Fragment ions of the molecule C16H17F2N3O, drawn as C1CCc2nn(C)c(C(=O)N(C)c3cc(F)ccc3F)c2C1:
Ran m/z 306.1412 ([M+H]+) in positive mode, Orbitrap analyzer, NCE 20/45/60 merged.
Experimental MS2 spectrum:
101.019 7
113.039 9
114.027 3 C6H4F2+
115.035 2 C6H5F2+
122.040 4 C7H5FN+
123.035 6
129.014 5
142.046 100 C7H6F2N+
155.017 9 C7H3F2NO+
163.086 5 C9H11N2O+
170.041 78 C8H6F2NO+
306.141 100 C16H18F2N3O+
